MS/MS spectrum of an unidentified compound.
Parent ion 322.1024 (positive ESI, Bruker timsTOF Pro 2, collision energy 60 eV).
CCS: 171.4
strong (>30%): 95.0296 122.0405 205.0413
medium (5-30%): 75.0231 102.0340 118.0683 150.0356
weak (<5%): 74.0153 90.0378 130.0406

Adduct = [M+H]+
Formula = C15H16FN3O2S
Smiles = O=C(c1nn(-c2ccccc2F)cc1O)N1CCCSCC1
